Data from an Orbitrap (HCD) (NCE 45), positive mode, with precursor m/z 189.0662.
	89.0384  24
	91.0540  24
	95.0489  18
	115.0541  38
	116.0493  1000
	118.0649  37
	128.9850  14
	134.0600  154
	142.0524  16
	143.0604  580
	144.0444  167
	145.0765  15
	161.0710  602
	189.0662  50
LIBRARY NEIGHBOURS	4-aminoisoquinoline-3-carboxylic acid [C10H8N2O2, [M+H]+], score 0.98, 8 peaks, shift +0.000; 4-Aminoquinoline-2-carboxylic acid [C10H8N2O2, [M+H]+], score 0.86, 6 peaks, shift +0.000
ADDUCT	[M+H]+
FORMULA	C10H8N2O2
PRECURSOR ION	C10H9N2O2+
NEUTRAL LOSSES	CO (carbon monoxide) to 161.0710, CH2O2 (formic acid (or H2O + CO)) to 143.0604
SMILES	OC(=O)c1ccccc1-c1ncc[nH]1
NAME	2-(1H-imidazol-2-yl)benzoic acid
